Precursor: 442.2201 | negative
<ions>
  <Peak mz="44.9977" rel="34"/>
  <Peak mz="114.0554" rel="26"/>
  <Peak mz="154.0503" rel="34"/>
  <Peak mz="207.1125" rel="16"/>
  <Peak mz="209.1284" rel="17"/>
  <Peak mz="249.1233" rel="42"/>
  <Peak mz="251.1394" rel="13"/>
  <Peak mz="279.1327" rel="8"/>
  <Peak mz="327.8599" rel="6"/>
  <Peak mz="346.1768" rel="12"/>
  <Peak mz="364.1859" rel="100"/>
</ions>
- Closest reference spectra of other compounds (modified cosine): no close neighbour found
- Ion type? [M+HCOO]-
- Formulas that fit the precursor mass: C19H31N3O6 (+1.5 ppm), C18H36ClNO6 (-3.1 ppm), C13H32N7O5P (+4.1 ppm); 29 CHNOPSFCl formulas within 5 ppm
- Based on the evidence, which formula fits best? C19H31N3O6
- Annotated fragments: 346.1768 C18H24N3O4-; 251.1394 C13H19N2O3-; 249.1233 C13H17N2O3-; 154.0503 C7H8NO3-; 114.0554 C5H8NO2-; 44.9977 CHO2-
- What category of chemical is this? Organic acids and derivatives > Carboxylic acids and derivatives > Amino acids, peptides, and analogues
- Which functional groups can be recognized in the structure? ester; amide; methoxy; pyrrolidine; epoxide
- Structure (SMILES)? CCCNC(=O)C1OC1C(=O)NC(C(=O)N1CCCC1C(=O)OC)C(C)CC
- Which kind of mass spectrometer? Orbitrap ID-X
- Energy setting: NCE 20%
